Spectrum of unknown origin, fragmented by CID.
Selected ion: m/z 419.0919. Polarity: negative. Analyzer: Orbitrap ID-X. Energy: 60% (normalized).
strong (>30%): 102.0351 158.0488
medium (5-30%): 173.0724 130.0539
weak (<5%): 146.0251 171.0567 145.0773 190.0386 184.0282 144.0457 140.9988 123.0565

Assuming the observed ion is [M-H]-, M is 419.0919 + 1.0073 = 420.0992 Da.
Mass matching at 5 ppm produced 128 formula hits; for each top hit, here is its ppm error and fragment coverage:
C19H20N2O7S +0.1 ppm, 100%
C17H14F2N6O5 -0.5 ppm, 100%
C22H17ClN4O3 +0.6 ppm, 100%
C21H17N4O4P +1.0 ppm, 100%
Candidates C22H17ClN4O3 and C19H20N2O7S share identical fragment coverage; final call C22H17ClN4O3 (+0.6 ppm, RDBE 16).
What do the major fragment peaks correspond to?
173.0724 C10H9N2O-, loss of C12H7ClN2O2
171.0567 C10H7N2O-, loss of C12H9ClN2O2
146.0251 C8H4NO2-, loss of C14H12ClN3O
145.0773 C9H9N2-, loss of C13H7ClN2O3
130.0539 C8H6N2-, loss of C14H10ClN2O3
Substructure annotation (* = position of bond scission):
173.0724 *Cc1nn(C)c(=O)c2ccccc12
171.0567 *Cc1nn(C)c(=O)c2ccccc12
Annotation: Cn1nc(CC(=O)Nc2ccc(Oc3ccncc3)c(Cl)c2)c2ccccc2c1=O, C22H17ClN4O3
Exact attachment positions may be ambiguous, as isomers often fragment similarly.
